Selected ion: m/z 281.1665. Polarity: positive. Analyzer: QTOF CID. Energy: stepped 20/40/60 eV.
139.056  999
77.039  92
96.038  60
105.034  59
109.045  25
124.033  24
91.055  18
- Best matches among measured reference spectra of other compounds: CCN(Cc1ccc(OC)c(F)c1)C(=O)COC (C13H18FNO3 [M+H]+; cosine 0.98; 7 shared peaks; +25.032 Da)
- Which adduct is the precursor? [M+H]+
- Composition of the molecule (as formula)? C15H21FN2O2
- Main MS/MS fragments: 139.056 C8H8FO+, 96.038 C6H5F+, 77.039 C6H5+
- Any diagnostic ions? 109.045 = fluorobenzyl; 77.039 = phenyl
- Propose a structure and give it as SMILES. COc1ccc(CNC2(C(N)=O)CCCCC2)cc1F
